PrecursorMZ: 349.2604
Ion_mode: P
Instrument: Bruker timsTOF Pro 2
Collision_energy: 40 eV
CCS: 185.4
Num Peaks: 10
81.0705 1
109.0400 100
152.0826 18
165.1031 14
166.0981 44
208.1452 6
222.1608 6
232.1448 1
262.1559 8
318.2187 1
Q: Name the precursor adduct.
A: [M+H]+
Q: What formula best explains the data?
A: C19H32N4O2
Q: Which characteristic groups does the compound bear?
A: amide; tertiary amine; pyrazole
Q: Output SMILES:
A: Cc1c(C(=O)N2CCN(C)C3(CCOCC3)CC2)cnn1C(C)(C)C
